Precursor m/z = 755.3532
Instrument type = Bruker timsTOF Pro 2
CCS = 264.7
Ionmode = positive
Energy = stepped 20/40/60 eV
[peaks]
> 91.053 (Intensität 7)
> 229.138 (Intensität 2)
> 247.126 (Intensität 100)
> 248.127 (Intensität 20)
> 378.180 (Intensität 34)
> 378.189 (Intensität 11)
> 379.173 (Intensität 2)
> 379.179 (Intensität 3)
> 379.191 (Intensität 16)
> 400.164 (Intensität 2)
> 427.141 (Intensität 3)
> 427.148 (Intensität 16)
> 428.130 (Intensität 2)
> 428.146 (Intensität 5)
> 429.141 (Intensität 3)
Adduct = [2M+H]+
Formula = C22H23N3O3
Smiles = O=C(O)C1(CNCc2cn(Cc3ccccc3)nc2-c2ccccc2)COC1
